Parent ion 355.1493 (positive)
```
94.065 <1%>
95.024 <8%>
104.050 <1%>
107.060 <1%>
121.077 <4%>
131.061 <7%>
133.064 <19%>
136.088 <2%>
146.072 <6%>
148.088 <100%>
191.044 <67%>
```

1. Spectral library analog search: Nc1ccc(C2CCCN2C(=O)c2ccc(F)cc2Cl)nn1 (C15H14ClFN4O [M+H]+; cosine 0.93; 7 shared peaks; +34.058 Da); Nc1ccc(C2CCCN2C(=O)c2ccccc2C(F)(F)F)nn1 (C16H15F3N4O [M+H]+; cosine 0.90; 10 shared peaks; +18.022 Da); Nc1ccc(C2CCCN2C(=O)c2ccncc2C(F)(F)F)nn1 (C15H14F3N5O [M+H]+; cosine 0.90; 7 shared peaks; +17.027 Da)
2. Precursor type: [M+H]+
3. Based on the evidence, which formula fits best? C15H17F3N6O
4. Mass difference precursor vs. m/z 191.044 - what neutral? C8H12N4
5. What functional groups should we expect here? amide; pyrrolidine; pyrazole; trifluoromethyl
6. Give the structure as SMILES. Nc1ccc(C2CCCN2C(=O)c2cnn(CCC(F)(F)F)c2)nn1
7. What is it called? 6-{1-[1-(3,3,3-trifluoropropyl)-1H-pyrazole-4-carbonyl]pyrrolidin-2-yl}pyridazin-3-amine
8. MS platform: Bruker timsTOF Pro 2
9. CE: 40 eV
10. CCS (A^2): 181.7
